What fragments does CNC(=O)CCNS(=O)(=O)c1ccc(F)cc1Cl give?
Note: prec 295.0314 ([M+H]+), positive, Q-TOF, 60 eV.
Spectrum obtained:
mz,intensity,formula
128.991,999,C6H3ClF+
108.984,319,C6H2Cl+
116.991,180,
144.986,172,
156.997,131,
74.015,70,C6H2+
93.014,48,C6H2F+
CCS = 157.9
